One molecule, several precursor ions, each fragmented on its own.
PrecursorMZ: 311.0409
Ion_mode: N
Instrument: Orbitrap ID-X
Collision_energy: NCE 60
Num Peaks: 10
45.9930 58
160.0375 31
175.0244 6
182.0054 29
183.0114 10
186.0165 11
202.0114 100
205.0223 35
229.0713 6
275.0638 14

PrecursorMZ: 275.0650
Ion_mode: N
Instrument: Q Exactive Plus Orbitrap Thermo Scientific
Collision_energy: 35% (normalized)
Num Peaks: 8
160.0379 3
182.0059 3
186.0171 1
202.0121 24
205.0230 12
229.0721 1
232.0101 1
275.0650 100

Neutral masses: 276.0715 from 311.0409 as [M+Cl]-, 276.0723 from 275.0650 as [M-H]-.
Q: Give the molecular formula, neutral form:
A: C11H11F3N2O3
Q: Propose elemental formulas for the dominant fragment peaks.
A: from the [M-H]- precursor, 205.0230 C7H4F3N2O2-, 202.0121 C8H3F3NO2-, 160.0379 C7H5F3N-
Q: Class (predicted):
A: Benzene and substituted derivatives / Trifluoromethylbenzenes
Q: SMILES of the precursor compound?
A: CC(C)C(=O)Nc1ccc([N+](=O)[O-])c(C(F)(F)F)c1
Q: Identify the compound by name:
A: flutamide
